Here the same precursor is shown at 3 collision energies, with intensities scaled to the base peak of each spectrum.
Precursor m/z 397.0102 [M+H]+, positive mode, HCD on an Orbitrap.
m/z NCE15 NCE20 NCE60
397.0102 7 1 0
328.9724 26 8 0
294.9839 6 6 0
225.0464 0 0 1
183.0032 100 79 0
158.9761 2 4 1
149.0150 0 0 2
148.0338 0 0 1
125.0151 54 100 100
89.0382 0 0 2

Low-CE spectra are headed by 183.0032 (C9H8ClS+); high-CE spectra are headed by 125.0151 (C7H6Cl+).
Fragments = 328.9724 C15H12Cl3S+; 183.0032 C9H8ClS+; 125.0151 C7H6Cl+
Formula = C18H15Cl3N2S
Class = Halobenzenes
Smiles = Clc1ccc(CSC(Cn2ccnc2)c2ccc(Cl)cc2Cl)cc1
